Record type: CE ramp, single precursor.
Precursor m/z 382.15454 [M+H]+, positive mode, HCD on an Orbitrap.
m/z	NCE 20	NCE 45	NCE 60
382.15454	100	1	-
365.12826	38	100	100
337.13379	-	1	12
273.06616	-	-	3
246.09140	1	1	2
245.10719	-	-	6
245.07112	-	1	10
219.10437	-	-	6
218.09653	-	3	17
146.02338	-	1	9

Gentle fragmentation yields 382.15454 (C24H20N3O2+) as the main ion, while stronger fragmentation makes 365.12826 (C24H17N2O2+) the main ion.
FRAGMENTS	365.12826 C24H17N2O2+, 337.13379 C23H17N2O+, 218.09653 C16H12N+
FORMULA	C24H19N3O2
SMILES	Cc1ccc(-c2cc(C(=O)Nc3ccccc3C(N)=O)c3ccccc3n2)cc1
